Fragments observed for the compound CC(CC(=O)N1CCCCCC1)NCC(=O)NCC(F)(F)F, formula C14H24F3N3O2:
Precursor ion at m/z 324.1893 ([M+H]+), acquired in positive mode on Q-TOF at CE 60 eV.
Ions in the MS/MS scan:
83.0859;24 98.0971;29 100.1128;88 106.0466;9 126.0535;39 126.0920;26 142.1237;100 183.0747;16
Collision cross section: 179.5
